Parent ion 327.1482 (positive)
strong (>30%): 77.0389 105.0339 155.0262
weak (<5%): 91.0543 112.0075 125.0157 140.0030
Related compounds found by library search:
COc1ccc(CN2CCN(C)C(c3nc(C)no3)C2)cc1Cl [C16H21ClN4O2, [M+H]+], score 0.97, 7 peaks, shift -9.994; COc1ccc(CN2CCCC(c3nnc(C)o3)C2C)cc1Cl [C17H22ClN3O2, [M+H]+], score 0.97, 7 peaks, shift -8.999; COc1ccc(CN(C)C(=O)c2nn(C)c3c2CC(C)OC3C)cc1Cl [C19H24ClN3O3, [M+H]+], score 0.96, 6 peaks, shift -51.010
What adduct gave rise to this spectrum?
[M+H]+
Formulas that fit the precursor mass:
C12H24FN2O5P (+0.7 ppm), C16H23ClN2O3 (+3.7 ppm), C10H21F2N6O2P (-6.9 ppm); 45 CHNOPSFCl formulas within 10 ppm
Composition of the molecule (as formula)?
C16H23ClN2O3
Substructure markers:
91.0543 = benzyl/tropylium; 77.0389 = phenyl
Substructures:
amide, methoxy, tertiary amine, benzene ring, pyrrolidine, aryl chloride
Structural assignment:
CNC(=O)C1(COC)CCCN1Cc1ccc(OC)c(Cl)c1
Which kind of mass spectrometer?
Bruker timsTOF Pro 2
Collision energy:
60 eV
CCS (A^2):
179.3
